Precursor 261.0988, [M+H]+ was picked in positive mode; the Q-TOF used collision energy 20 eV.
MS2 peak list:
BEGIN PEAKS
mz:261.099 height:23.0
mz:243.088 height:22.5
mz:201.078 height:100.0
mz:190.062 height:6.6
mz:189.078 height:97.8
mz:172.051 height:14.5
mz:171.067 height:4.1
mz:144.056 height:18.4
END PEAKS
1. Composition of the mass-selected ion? C12H13N4O3+
2. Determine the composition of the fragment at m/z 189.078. C9H9N4O+
3. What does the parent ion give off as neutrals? H2O (water) to 243.088, C2H4O2 (acetic acid) to 201.078
4. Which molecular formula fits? C12H12N4O3
5. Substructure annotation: carboxylic acid; amide; pyridine; pyrazole
6. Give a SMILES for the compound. C(=O)(O)CCNC(=O)c1cc(-n2cccn2)ccn1
